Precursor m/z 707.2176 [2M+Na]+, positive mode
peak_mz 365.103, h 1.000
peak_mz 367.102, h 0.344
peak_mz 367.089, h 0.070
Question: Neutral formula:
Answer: C19H19ClN2O2
Question: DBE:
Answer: 11
Question: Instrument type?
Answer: Bruker timsTOF Pro 2
Question: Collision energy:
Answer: 20 eV
Question: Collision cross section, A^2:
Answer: 248.8
